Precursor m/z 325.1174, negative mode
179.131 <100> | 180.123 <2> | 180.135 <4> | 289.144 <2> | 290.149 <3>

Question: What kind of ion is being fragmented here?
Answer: [M+Cl]-
Question: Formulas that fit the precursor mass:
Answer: C10H22ClF3N4 (-1.8 ppm), C13H26N2OS2 (-2.3 ppm), C13H18N6O2 (-3.9 ppm); 21 CHNOPSFCl formulas within 10 ppm
Question: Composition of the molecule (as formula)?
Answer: C13H18N6O2
Question: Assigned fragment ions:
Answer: 290.149 C13H18N6O2-; 179.131 C9H15N4-
Question: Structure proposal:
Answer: CCN1CCN(C(=O)Nc2ccon2)CC1c1ncc[nH]1
Question: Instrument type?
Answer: Bruker timsTOF Pro 2
Question: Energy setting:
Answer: 20 eV
